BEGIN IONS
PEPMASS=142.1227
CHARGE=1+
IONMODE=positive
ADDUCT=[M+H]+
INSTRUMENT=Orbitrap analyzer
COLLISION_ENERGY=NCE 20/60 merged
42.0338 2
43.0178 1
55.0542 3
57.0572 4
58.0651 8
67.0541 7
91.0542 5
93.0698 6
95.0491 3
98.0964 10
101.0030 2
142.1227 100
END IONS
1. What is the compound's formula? C8H15NO
2. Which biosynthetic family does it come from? Alkaloids > Ornithine alkaloids > Tropane alkaloids
3. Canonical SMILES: CN1C2CCC1CC(O)C2
4. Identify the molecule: Tropine
